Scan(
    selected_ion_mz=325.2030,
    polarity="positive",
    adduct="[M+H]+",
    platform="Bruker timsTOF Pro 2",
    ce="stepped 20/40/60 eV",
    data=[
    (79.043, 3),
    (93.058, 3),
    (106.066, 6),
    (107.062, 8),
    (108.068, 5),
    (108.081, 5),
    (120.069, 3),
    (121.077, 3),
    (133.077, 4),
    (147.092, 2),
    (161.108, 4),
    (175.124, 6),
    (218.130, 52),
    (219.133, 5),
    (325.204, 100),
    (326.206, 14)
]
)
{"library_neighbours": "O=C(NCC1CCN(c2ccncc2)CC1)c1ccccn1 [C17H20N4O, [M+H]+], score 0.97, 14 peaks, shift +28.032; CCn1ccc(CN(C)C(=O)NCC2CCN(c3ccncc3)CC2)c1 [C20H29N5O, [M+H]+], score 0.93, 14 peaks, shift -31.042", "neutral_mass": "324.1950", "formula": "C19H24N4O", "fragments": "218.130 C12H16N3O+, 175.124 C11H15N2+, 161.108 C10H13N2+, 133.077 C8H9N2+, 108.081 C7H10N+, 108.068 C6H8N2+, 107.062 C6H7N2+, 106.066 C7H8N+", "smiles": "CCc1ccnc(C(=O)NCC2CCN(c3ccncc3)CC2)c1"}
